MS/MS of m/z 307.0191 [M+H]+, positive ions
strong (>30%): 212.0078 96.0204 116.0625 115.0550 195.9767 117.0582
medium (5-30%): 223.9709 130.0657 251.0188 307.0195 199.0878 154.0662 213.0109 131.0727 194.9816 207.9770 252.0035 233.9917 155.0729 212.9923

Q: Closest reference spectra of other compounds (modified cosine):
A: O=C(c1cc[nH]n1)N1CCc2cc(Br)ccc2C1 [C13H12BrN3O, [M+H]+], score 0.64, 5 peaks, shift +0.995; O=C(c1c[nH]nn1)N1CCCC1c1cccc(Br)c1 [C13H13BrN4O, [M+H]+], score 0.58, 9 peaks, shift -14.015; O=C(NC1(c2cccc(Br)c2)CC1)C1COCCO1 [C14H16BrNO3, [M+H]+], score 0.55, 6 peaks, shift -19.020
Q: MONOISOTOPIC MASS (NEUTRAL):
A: 306.0116
Q: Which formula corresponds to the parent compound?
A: C12H11BrN4O
Q: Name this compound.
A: N-[1-(3-bromophenyl)cyclopropyl]-1H-1,2,3-triazole-4-carboxamide
Q: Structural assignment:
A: O=C(NC1(c2cccc(Br)c2)CC1)c1c[nH]nn1
Q: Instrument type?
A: Bruker timsTOF Pro 2
Q: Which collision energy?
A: stepped 20/40/60 eV
Q: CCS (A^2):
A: 163.2
